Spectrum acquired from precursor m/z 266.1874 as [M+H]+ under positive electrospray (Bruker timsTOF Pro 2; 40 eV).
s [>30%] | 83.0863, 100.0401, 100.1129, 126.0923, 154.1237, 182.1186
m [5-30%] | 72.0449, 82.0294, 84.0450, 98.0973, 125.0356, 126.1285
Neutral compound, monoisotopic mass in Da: 265.1790
Molecular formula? C14H23N3O2
Key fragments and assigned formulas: 154.1237 C9H16NO+, 100.1129 C6H14N+, 83.0863 C6H11+
Chemical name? 1-(3,3-dimethylpyrrolidin-1-yl)-3-[3-(propan-2-yl)-1,2,4-oxadiazol-5-yl]propan-1-one
Propose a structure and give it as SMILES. CC1(C)CCN(C(=O)CCc2nc(C(C)C)no2)C1
